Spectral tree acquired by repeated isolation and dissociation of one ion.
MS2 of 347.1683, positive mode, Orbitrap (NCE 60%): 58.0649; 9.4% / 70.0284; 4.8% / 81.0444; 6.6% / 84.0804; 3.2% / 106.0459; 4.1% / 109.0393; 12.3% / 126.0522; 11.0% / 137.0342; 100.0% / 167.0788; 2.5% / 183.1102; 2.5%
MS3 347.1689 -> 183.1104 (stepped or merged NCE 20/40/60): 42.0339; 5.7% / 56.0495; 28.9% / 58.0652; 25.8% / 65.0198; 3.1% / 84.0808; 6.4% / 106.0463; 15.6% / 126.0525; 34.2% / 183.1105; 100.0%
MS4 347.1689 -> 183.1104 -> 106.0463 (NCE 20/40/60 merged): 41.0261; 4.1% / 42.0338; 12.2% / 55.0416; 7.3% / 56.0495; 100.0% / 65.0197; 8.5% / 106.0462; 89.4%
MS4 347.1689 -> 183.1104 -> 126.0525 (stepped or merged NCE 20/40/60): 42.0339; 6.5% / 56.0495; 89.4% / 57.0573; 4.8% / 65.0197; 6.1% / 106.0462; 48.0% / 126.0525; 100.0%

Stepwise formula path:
C15H22F3N4O2+ -(C8H8N2O2)-> C7H14F3N2+ -(C3H8FN)-> C4H6F2N+
C15H22F3N4O2+ -(C8H8N2O2)-> C7H14F3N2+ -(C3H7N)-> C4H7F3N+
Ion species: [M+H]+. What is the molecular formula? C15H21F3N4O2. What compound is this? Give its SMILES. CCOc1ncccc1NC(=O)N1CCN(CC(F)(F)F)C(C)C1.
